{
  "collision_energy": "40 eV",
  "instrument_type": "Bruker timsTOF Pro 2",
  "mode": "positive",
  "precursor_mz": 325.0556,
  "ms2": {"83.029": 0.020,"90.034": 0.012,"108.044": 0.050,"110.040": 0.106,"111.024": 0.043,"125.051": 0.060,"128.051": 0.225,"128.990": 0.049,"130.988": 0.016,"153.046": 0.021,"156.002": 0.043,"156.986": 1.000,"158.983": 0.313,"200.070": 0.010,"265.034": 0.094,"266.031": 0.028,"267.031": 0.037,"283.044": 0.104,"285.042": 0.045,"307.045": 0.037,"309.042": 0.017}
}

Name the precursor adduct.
[M+H]+
Which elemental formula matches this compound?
C15H11ClF2N2O2
Structural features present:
amide; benzene ring; aryl fluoride; aryl chloride
Compound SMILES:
C(=O)(Nc1ccc(F)c(NC(C)=O)c1)c1cc(Cl)ccc1F
